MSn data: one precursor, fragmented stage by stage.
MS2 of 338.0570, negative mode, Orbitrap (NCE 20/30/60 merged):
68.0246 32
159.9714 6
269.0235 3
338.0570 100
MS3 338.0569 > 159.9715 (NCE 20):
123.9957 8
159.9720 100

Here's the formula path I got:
C14H14Cl2N5O- -(C8H10N4O)-> C6H4Cl2N-
Q: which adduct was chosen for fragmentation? [M-H]-
Neutral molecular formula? C14H15Cl2N5O
Give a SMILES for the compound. N(C(=O)CN1CCC(n2ccnn2)C1)c1ccc(Cl)cc1Cl
